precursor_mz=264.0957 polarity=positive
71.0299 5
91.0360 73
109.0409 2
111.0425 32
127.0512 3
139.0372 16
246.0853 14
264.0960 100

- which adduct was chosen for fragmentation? [M+H]+
- How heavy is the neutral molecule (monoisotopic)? 263.0882
- What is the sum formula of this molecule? C10H12F3N3O2
- Give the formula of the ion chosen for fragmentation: C10H13F3N3O2+
- Major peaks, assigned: 246.0853 C10H11F3N3O+; 139.0372 C5H6F3O+; 111.0425 C4H6F3+; 91.0360 C4H5F2+; 71.0299 C4H4F+
- Which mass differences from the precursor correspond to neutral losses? H2O (water) to 246.0853
- Enter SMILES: Cn1ccnc(NC(=O)C(C)(C)C(F)(F)F)c1=O
- MS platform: Bruker timsTOF Pro 2
- CE: stepped 20/40/60 eV
- Collision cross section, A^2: 151.2
